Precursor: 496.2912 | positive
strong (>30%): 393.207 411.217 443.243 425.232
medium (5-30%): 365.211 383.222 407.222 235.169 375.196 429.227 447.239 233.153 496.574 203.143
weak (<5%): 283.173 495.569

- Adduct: [M+NH4]+
- Possible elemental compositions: C23H38F3N2O3P (+0.3 ppm), C27H34N4O4 (-1.3 ppm), C26H38O8 (+1.5 ppm), C19H41ClF2N4O3S (+3.7 ppm); 78 CHNOPSFCl formulas within 5 ppm
- What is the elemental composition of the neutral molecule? C26H38O8
- Annotate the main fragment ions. 443.243 C26H35O6+, 425.232 C26H33O5+, 411.217 C25H31O5+, 393.207 C25H29O4+, 365.211 C24H29O3+
- Which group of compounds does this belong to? Lipids and lipid-like molecules > Fatty Acyls > Eicosanoids
- Structure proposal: C=C1CC2C(C)(CCC(=O)O)C(C(C)(C)O)CCC2(C)C2(C(=O)OC)C(=O)C(C)(O)C(=O)C12C
- Instrument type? Orbitrap ID-X
- CE: NCE 20%
